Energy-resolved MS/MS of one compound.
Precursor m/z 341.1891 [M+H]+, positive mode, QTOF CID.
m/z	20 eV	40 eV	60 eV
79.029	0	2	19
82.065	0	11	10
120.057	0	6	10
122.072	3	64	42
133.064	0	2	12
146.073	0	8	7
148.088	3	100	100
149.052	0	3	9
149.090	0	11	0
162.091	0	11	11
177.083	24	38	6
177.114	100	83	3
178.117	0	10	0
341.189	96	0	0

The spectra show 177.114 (C9H13N4+) as the strongest signal at low energy, with 148.088 (C8H10N3+) taking its place at high energy.
Elemental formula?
C18H21FN6
What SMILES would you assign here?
CCn1c(CN2CCN(c3ncccn3)CC2)nc2cc(F)ccc21
